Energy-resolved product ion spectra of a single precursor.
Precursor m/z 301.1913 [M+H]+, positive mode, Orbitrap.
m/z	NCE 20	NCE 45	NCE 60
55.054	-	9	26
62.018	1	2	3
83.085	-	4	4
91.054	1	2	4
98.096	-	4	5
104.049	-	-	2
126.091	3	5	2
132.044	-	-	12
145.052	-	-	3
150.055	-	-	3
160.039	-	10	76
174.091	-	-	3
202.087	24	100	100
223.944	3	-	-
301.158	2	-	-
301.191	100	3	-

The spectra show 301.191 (C18H25N2O2+) as the strongest signal at low energy, with 202.087 (C12H12NO2+) taking its place at high energy.
{"formula": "C18H24N2O2", "smiles": "C1CCCN(C(=O)c2ccc3c(c2)CC(=O)N3CCC)CC1", "name": "5-(AZEPANE-1-CARBONYL)-1-PROPYL-2,3-DIHYDRO-1H-INDOL-2-ONE"}
